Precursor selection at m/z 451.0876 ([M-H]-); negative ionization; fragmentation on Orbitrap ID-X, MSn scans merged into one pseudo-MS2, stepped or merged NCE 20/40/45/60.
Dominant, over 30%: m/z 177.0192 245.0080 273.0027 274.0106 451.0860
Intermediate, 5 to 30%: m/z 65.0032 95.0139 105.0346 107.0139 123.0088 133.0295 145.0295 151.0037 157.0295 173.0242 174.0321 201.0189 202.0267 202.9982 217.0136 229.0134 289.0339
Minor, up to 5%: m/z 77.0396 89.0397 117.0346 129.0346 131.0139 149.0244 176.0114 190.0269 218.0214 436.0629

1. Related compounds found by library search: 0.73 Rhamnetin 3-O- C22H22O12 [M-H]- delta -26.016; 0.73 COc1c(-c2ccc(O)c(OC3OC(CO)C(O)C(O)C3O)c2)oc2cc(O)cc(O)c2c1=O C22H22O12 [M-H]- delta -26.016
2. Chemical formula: C20H20O12
3. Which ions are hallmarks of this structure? 151.0037 = flavonoid A-ring RDA ion (1,3A-)
4. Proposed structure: c12oc3c(O)ccc(O)c3c(=O)c1c(O)cc(OC1OC(CO)C(O)C(O)C1O)c2OC
5. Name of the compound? 1,5,8-trihydroxy-4-methoxy-3-((2S,3R,4S,5S,6R)-3,4,5-trihydroxy-6-(hydroxymethyl)oxan-2-yl)oxyxanthen-9-one
